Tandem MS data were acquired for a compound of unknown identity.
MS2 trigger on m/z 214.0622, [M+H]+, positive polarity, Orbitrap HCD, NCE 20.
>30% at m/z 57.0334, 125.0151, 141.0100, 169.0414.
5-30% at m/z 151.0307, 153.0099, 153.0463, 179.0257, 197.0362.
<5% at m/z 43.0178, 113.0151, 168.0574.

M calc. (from [M+H]+): 214.0622 - 1.0073 = 213.0549 Da
Elemental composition C10H12ClNO2 (-3.4 ppm, RDBE 5), picked from 5 formulas within 5 ppm.
So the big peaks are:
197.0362 C10H10ClO2+, loss of ammonia (H3N)
169.0414 C9H10ClO+, loss of CH3NO
153.0463 C9H10Cl+, loss of CH3NO2
151.0307 C9H8Cl+, loss of CH5NO2
141.0100 C7H6ClO+, loss of C3H7NO
125.0151 C7H6Cl+, loss of C3H7NO2; chlorobenzyl
57.0334 C3H5O+, loss of C7H8ClNO
Pieces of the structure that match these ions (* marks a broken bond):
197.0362 *C(CC)(C(=O)O)c1cccc(Cl)c1
153.0463 *C(*)(CC)c1cccc(Cl)c1
151.0307 *C(*)(CC)c1cccc(Cl)c1
Hence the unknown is CCC(N)(C(=O)O)c1cccc(Cl)c1, corresponding to C10H12ClNO2.
Which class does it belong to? Organic acids and derivatives / Carboxylic acids and derivatives
